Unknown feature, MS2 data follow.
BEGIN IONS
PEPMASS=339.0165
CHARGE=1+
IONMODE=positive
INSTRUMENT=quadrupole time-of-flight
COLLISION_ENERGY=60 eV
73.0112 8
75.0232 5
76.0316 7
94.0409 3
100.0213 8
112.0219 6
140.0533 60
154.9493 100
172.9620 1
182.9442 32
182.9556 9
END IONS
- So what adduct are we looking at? [M+H]+
- PRECURSOR_FORMULA: C14H16BrN2OS+
- What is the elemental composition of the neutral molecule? C14H15BrN2OS
- Propose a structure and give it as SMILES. s1cc(C)nc1C(C)CNC(=O)c1ccccc1Br
